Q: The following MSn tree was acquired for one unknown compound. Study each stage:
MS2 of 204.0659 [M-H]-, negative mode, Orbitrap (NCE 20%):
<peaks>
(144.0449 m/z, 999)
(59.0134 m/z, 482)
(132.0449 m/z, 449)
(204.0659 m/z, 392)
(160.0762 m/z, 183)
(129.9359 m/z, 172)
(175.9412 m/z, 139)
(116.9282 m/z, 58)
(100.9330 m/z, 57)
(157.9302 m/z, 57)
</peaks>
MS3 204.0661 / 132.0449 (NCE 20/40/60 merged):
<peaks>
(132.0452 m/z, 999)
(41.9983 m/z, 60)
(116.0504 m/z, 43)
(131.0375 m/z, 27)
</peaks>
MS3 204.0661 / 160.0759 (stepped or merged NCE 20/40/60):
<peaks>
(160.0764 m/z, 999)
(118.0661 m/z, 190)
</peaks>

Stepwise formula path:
C11H10NO3-, minus C3H4O2 gives C8H6NO-
C11H10NO3-, minus CO2 gives C10H10NO-
1. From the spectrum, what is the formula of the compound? C11H11NO3
2. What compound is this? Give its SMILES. O=C(O)CCC1C(=O)Nc2ccccc21
